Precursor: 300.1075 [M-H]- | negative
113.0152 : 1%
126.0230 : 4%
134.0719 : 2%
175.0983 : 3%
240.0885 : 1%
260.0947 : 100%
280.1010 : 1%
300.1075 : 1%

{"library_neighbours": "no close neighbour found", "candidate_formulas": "C11H25Cl2N3S (+0.5 ppm), C12H22F3NS2 (+0.7 ppm), C12H14F3N5O (-0.9 ppm), C9H15N7O5 (+4.3 ppm); 18 CHNOPSFCl formulas within 5 ppm", "formula": "C12H14F3N5O", "precursor_ion": "C12H13F3N5O-", "fragments": "260.0947 C12H11FN5O-", "rdbe": "7", "smiles": "Cc1nn(C)c(C)c1-c1cc(C(=O)NCC(F)(F)F)[nH]n1", "instrument": "Orbitrap ID-X", "collision_energy": "30% (normalized)"}
